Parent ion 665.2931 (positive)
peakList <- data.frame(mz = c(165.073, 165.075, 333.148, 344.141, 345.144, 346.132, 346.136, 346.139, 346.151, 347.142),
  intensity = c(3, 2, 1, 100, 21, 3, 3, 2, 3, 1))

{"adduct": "[2M+Na]+", "formula": "C16H23N3O2S", "instrument": "Bruker timsTOF Pro 2", "collision_energy": "40 eV", "ccs": "258.4"}
